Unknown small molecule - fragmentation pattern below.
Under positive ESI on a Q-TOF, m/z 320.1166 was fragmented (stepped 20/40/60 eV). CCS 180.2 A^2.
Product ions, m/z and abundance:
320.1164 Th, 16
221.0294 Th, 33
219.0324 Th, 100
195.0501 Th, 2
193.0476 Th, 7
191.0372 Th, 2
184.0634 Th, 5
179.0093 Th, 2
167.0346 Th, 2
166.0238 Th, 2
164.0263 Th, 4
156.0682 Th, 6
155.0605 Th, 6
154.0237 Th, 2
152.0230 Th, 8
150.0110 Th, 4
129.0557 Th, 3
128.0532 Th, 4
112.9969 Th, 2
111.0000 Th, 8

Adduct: [M+H]+
Precursor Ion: C16H19ClN3O2+
Formula: C16H18ClN3O2
Rdbe: 9
Smiles: Cc1c(C(=O)NCC2CCOC2)cnn1-c1cccc(Cl)c1
